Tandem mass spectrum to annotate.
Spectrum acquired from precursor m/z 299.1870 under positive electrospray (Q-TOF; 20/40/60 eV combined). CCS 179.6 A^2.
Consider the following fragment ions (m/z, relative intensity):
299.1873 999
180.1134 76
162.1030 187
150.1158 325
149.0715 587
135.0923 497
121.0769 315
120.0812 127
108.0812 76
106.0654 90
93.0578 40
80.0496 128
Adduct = [M+H]+
Formula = C17H22N4O
Smiles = CCC(c1ccncc1)N(C)C(=O)c1cc2n(n1)CCCC2
Name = N-methyl-N-[1-(pyridin-4-yl)propyl]-4H,5H,6H,7H-pyrazolo[1,5-a]pyridine-2-carboxamide
